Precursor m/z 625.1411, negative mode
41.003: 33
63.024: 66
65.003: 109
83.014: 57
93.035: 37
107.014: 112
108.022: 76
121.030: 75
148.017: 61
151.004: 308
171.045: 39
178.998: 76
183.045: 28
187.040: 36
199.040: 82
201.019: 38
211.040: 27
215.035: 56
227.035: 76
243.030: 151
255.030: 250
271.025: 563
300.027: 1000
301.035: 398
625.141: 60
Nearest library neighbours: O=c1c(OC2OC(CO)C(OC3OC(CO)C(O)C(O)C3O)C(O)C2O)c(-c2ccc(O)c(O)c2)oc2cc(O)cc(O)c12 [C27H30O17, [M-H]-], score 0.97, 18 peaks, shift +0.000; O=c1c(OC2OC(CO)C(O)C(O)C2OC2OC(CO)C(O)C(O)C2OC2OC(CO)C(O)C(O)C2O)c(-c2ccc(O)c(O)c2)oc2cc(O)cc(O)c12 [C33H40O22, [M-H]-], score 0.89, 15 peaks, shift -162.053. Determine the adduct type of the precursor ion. [M-H]-. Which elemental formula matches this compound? C27H30O17. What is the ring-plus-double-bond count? 13. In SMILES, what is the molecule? Oc1cc(O)cc2oc(-c3ccc(O)c(O)c3)c(OC3OC(COC4OC(CO)C(O)C(O)C4O)C(O)C(O)C3O)c(=O)c12. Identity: Quercetin 3-gentiobioside. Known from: Vicia faba, Vachellia tortilis, among others. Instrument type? Orbitrap ID-X, MSn scans merged into one pseudo-MS2. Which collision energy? merged NCE 20/40/45/60.
